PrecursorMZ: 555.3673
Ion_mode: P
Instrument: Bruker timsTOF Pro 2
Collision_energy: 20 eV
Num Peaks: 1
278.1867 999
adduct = [2M+H]+
formula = C15H23N3O2
